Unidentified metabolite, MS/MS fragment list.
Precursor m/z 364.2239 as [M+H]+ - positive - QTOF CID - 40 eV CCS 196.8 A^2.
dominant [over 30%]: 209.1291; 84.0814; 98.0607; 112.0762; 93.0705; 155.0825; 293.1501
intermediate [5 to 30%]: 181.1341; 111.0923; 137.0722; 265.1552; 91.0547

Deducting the [M+H]+ adduct from the precursor gives 364.2239 - 1.0073 = 363.2166 Da.
With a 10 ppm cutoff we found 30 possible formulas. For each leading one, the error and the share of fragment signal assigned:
C19H29N3O4 +2.2 ppm, 100%
C13H30N7O3P +5.1 ppm, 100%
C15H25N9O2 +9.6 ppm, 100%
The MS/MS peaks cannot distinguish C19H29N3O4 from C15H25N9O2. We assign C19H29N3O4 (+2.2 ppm error, RDBE 7).
Assign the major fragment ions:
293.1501 C15H21N2O4+, loss of pyrrolidine (C4H9N)
209.1291 C11H17N2O2+, loss of C8H13NO2
155.0825 C7H11N2O2+, loss of C12H19NO2
112.0762 C6H10NO+, loss of C13H20N2O3
98.0607 C5H8NO+, loss of C14H22N2O3
93.0705 C7H9+, loss of C12H21N3O4
84.0814 C5H10N+, loss of C14H20N2O4; tetrahydropyridinium (piperidine type)
Give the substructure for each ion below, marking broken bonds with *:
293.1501 *C(=O)N1CCCC(C(=O)NC2CC3CC(C(=O)O)CC32)C1
209.1291 *C(=O)C1CCCN(C(=O)N2CCCC2)C1
155.0825 *NC(=O)C1CCCN(C(*)=O)C1
98.0607 *C(=O)N1CCCC1
Best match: O=C(O)C1CC2CC(NC(=O)C3CCCN(C(=O)N4CCCC4)C3)C2C1 [C19H29N3O4]
